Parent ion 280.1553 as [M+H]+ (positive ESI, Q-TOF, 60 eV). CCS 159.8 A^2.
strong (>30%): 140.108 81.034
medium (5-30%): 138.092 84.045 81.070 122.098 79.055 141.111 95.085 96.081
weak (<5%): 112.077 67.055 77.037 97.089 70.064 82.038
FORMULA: C15H21NO4
SMILES: C(Cc1ccco1)C(=O)N1CCCCC1CCC(=O)O
